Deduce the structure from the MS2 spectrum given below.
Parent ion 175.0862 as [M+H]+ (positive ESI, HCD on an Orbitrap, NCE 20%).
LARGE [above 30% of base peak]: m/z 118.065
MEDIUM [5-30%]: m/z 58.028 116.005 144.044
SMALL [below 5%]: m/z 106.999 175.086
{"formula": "C10H10N2O", "name": "N-methyl-1H-indole-2-carboxamide", "smiles": "CNC(=O)c1cc2ccccc2[nH]1", "reported_from": "Neosartorya pseudofischeri, Aspergillus fischeri"}
